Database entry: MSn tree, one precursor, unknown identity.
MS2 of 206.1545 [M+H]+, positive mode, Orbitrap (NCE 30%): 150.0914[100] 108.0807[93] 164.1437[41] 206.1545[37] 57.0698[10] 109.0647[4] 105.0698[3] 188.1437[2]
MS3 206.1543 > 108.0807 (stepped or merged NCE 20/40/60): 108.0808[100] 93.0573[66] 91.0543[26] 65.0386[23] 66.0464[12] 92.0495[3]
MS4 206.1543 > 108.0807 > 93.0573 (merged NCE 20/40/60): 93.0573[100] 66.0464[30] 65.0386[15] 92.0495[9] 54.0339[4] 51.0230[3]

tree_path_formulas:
C13H20NO+ -(C6H10O)-> C7H10N+ -(CH3)-> C6H7N+
Formula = C13H19NO
Class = Benzenoids > Benzene and substituted derivatives > Anilides
Smiles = CCCCc1ccc(NC(C)=O)c(C)c1
